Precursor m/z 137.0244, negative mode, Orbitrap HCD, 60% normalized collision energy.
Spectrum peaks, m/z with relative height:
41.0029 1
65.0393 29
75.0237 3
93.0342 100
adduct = [M-H]-
formula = C7H6O3
smiles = O=C(O)c1ccccc1O
name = salicylic acid
